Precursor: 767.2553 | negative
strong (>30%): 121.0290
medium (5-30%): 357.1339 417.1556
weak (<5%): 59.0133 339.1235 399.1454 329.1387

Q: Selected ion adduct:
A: [M+HCOO]-
Q: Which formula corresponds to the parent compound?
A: C38H42O14
Q: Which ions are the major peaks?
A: 121.0290 C7H5O2-; 59.0133 C2H3O2-
Q: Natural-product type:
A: Terpenoids / Diterpenoids
Q: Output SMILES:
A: O=C(C)OC12C(=O)C(C)C3OC3C(C)(C)C(=O)C(O)C(OC(=O)c3ccccc3)C(=C)C(OC(=O)c3ccccc3)C1C(OC(C)=O)C(C)(O)C2O
Q: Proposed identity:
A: Kansuinine B
Q: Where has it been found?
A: Euphorbia kansui
Q: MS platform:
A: Orbitrap ID-X
Q: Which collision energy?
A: NCE 15
